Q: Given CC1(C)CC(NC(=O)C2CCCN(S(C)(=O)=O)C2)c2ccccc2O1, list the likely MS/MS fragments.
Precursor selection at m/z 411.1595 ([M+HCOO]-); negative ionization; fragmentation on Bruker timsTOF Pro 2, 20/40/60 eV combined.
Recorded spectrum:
strong (>30%): 120.046 365.155
medium (5-30%): 118.030 231.114 287.177 309.092
weak (<5%): 127.086 159.081 205.065 258.151
CCS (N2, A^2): 198.9
